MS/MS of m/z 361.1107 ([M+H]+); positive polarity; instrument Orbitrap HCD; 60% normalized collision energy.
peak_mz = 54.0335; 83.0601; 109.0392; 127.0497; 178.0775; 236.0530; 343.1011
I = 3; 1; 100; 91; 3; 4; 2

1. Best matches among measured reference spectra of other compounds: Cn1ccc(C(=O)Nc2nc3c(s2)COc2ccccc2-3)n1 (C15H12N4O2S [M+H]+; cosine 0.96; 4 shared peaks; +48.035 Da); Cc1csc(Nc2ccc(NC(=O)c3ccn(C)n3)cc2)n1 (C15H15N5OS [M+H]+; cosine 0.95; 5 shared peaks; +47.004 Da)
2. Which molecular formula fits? C20H16N4OS
3. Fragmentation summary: 236.0530 C15H10NS+, 109.0392 C5H5N2O+
4. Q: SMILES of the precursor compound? Cn1ccc(C(=O)Nc2nc(-c3ccc(-c4ccccc4)cc3)cs2)n1
